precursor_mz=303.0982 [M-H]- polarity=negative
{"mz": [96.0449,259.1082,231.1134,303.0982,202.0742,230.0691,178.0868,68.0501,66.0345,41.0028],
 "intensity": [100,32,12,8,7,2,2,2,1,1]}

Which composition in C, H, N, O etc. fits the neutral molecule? C15H16N2O5. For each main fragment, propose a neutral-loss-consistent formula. 259.1082 C14H15N2O3-; 231.1134 C13H15N2O2-; 202.0742 C11H10N2O2-; 96.0449 C5H6NO-. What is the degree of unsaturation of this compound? 9. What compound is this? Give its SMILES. CCOc1ccc(NC(=O)CCc2ocnc2C(=O)O)cc1. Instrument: Orbitrap ID-X. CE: NCE 20.
